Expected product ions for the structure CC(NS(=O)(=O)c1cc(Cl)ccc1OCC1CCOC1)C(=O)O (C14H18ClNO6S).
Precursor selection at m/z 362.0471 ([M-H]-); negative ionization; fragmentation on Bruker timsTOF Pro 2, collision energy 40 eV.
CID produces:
126.9955/100  205.9689/55  290.0280/26  187.9573/13  111.0005/5  275.0164/3
